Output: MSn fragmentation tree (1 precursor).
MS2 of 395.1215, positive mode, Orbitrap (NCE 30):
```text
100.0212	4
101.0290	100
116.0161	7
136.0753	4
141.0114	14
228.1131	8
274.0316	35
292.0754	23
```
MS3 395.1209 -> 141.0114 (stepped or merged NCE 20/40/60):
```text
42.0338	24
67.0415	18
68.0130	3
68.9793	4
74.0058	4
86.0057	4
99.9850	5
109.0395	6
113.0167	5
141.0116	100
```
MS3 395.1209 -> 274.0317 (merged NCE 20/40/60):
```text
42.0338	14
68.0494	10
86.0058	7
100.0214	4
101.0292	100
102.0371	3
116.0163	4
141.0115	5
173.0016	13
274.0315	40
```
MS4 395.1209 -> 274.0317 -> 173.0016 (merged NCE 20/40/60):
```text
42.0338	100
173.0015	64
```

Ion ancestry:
C17H23N4O3S2+ -(C8H11N)-> C9H12N3O3S2+ -(C4H7NS)-> C5H5N2O3S+
ADDUCT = [M+H]+
FORMULA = C17H22N4O3S2
SMILES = Cc1cc(C)cc(NC(=O)c2cn(C)nc2S(=O)(=O)N2CCSCC2)c1
NAME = N-(3,5-DIMETHYLPHENYL)-1-METHYL-3-(THIOMORPHOLINE-4-SULFONYL)-1H-PYRAZOLE-4-CARBOXAMIDE
